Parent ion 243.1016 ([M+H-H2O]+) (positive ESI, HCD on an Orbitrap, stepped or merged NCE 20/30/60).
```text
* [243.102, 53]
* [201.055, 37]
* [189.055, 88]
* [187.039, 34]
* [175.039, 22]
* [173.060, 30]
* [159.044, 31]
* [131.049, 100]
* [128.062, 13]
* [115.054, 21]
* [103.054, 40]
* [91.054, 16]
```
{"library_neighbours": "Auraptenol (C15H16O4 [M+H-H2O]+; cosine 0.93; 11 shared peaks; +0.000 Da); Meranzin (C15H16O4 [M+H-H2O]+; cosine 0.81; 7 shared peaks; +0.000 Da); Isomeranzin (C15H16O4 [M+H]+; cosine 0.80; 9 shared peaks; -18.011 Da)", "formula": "C15H16O4", "class": "Coumarins and derivatives", "name": "Micromarin F", "smiles": "COc1ccc2ccc(=O)oc2c1CC=C(C)CO", "reported_from": "Micromelum minutum"}
